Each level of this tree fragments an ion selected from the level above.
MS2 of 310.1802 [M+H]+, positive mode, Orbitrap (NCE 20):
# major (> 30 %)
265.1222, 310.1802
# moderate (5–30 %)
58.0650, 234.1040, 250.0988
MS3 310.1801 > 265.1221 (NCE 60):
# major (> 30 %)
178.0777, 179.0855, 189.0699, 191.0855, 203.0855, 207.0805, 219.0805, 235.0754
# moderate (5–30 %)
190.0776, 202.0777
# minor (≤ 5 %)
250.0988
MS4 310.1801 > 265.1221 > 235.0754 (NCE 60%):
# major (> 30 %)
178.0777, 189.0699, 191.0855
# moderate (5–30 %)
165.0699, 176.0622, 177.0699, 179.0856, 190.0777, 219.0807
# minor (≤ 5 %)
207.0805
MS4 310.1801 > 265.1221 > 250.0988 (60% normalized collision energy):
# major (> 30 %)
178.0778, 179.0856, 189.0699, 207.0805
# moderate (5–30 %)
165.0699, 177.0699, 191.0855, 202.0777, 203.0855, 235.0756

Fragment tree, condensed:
C20H24NO2+ -(C2H7N)-> C18H17O2+ -(C2H6)-> C16H11O2+
C20H24NO2+ -(C2H7N)-> C18H17O2+ -(CH3)-> C17H14O2+
{"formula": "C20H23NO2", "class": "6,6a-secoaporphines", "smiles": "COc1cc(CCN(C)C)c2ccc3ccccc3c2c1OC", "name": "Atherosperminine", "main_family": "Annonaceae"}
